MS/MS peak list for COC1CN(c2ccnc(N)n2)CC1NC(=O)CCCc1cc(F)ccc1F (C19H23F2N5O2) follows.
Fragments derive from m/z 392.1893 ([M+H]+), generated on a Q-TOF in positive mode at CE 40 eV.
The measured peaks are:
111.067 33
123.067 128
127.036 338 C7H5F2+
135.067 121
144.057 27
152.094 43
161.083 480
163.098 31
178.110 62
193.109 378
210.136 999
392.190 399 C19H24F2N5O2+
